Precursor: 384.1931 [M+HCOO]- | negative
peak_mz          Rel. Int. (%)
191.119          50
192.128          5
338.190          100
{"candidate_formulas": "C20H25N3O2 (+0.6 ppm), C15H26ClN7 (+3.2 ppm), C14H27F2N3O4 (-6.1 ppm), C15H31FNO4P (-7.6 ppm); 28 CHNOPSFCl formulas within 10 ppm", "formula": "C20H25N3O2", "name": "4-{[(4-acetamidophenyl)methyl]amino}-2-methyl-N-(propan-2-yl)benzamide", "smiles": "CC(=O)Nc1ccc(CNc2ccc(C(=O)NC(C)C)c(C)c2)cc1", "instrument": "Bruker timsTOF Pro 2", "collision_energy": "20 eV", "ccs": "191.1"}
